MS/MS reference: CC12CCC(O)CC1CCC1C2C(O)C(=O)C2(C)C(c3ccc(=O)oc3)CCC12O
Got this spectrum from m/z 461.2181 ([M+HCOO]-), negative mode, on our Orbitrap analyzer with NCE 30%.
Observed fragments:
mz,intensity
44.998,87
277.142,5
353.210,8
371.221,9
397.200,15
415.211,100
